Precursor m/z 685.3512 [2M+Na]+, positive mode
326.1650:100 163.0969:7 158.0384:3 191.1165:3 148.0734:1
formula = C17H22FN5O
smiles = C1CC(NC(=O)Cn2nnc(-c3ccc(F)c(C)c3)n2)CCC1C
name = 2-[5-(4-fluoro-3-methylphenyl)-2H-1,2,3,4-tetrazol-2-yl]-N-(4-methylcyclohexyl)acetamide
instrument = Bruker timsTOF Pro 2
collision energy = 60 eV
ccs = 268.5
